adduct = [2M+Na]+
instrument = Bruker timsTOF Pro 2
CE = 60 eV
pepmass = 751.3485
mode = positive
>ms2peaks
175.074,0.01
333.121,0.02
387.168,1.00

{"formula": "C22H24N2O3", "fragments": "387.168 C22H24N2NaO3+", "smiles": "CC(=O)N1CCCN(C(=O)c2ccc(OCC3CC3)cc2)c2ccccc21"}
